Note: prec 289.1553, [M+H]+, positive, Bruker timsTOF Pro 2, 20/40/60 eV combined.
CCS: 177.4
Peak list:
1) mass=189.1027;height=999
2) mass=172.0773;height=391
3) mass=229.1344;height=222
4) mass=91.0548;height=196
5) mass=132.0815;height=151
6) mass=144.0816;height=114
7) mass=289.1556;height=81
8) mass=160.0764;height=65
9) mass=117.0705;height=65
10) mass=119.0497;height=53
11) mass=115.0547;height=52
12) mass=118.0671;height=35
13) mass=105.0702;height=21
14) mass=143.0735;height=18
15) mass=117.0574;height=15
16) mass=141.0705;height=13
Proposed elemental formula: C16H20N2O3. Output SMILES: Cc1ccc(-c2cc(CNC(C)(C)CC(=O)O)on2)cc1.
